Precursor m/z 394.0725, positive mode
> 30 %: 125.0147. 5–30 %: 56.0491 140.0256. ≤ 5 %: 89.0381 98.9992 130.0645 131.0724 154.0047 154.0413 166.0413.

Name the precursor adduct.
[M+H]+
Assigned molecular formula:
C18H17Cl2N3O3
Q: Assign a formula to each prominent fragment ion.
140.0256 C7H7ClN+, 125.0147 C7H6Cl+, 56.0491 C3H6N+
Which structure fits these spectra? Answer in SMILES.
O=C(NCc1ccc(Cl)cc1)NCC1CN(c2ccc(Cl)cc2)C(=O)O1
MS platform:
Orbitrap ID-X
Collision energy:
60% (normalized)
